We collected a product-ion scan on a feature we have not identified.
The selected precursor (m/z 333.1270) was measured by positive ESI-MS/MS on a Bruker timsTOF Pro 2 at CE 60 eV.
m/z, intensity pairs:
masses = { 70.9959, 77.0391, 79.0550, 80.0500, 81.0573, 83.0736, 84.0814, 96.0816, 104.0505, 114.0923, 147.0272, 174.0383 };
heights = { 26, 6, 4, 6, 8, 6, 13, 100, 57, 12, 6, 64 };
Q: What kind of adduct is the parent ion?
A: [M+H]+
Q: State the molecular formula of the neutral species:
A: C17H20N2O3S
Q: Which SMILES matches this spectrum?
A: O=C(Cc1csc(-c2ccccc2)n1)N1CCCC(O)(CO)C1
